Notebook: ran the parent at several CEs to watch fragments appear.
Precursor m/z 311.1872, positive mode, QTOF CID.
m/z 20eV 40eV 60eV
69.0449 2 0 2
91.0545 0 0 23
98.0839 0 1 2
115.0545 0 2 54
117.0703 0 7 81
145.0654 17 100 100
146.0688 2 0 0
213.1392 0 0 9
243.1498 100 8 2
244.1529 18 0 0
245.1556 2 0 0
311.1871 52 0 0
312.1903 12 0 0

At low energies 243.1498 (C15H19N2O+) dominates the spectrum; 145.0654 (C10H9O+) does so at high energies.
Question: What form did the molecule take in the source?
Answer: [M+H]+
Question: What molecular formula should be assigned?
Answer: C18H22N4O
Question: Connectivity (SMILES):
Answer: CN1CCN(C(=O)c2ccc3c(c2)CCC3)CC1c1ncc[nH]1
